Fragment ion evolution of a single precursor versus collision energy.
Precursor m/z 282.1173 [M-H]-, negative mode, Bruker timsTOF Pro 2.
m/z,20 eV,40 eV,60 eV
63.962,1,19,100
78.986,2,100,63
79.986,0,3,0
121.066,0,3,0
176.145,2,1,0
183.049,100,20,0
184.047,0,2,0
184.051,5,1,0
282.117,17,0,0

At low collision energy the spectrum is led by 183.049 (C9H11O2S-); at high energy, 63.962 (O2S-) takes over.
{"formula": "C14H21NO3S", "smiles": "Cc1ccc(S(=O)(=O)CC(=O)NCC(C)C)cc1C", "name": "2-(3,4-dimethylbenzenesulfonyl)-N-(2-methylpropyl)acetamide"}
